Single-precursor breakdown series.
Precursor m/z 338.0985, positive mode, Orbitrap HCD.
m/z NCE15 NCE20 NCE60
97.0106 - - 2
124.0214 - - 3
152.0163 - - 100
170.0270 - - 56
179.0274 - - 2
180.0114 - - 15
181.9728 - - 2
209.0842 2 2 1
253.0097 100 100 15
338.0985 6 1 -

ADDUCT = [M+H]+
FRAGMENTS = 253.0097 C10H9N2O2S2+
FORMULA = C15H19N3O2S2
SMILES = Cc1cc2c(=O)n(C)c(SCC(=O)NC3CCCC3)nc2s1
